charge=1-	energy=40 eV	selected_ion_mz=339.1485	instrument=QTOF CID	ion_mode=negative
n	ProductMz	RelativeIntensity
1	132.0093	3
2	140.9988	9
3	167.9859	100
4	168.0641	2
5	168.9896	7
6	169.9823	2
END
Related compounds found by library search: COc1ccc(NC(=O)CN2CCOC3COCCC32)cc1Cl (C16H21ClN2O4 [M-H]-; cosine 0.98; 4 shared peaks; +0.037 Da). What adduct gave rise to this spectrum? [M-H]-. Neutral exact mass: 340.1554. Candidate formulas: C14H28O7S (+0.6 ppm), C17H25ClN2O3 (+1.2 ppm), C18H28O2S2 (+8.0 ppm), C10H24N6O5S (+8.5 ppm), C11H23F2N6O2P (-8.9 ppm); 47 CHNOPSFCl formulas within 10 ppm. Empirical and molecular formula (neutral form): C17H25ClN2O3. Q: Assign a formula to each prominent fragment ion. 167.9859 C7H3ClNO2-. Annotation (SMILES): COc1ccc(NC(=O)C(NC2CCOCC2)C(C)C)cc1Cl.
